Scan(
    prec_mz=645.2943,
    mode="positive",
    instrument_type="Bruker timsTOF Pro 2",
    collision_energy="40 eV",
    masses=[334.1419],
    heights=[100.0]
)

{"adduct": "[2M+Na]+", "formula": "C19H21NO3"}
